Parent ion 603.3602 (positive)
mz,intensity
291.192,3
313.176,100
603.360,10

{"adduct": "[2M+Na]+", "formula": "C14H22N6O", "fragments": "313.176 C14H22N6NaO+", "rdbe": "7", "instrument": "Bruker timsTOF Pro 2", "collision_energy": "20 eV", "ccs": "243.1"}
